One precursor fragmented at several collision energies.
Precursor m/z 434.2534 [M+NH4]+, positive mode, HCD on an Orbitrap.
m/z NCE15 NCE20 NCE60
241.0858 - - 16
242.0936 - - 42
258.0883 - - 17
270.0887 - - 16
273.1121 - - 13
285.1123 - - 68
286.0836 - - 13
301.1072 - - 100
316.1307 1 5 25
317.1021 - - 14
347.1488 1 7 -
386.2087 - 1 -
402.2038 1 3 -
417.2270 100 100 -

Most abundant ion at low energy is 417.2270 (C24H33O6+); at high energy it is 301.1072 (C17H17O5+).
{"fragments": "417.2270 C24H33O6+, 317.1021 C17H17O6+, 316.1307 C18H20O5+, 301.1072 C17H17O5+, 286.0836 C16H14O5+, 285.1123 C17H17O4+, 273.1121 C16H17O4+, 270.0887 C16H14O4+", "formula": "C24H32O6", "class": "Tannins / Hydrolyzable tannins", "smiles": "COc1c(OC)c(OC)cc2c1-c1c(cc(OC)c(OC)c1OC)CC(C)C(C)C2", "name": "schisandrin A", "main_genus": "Schisandra"}
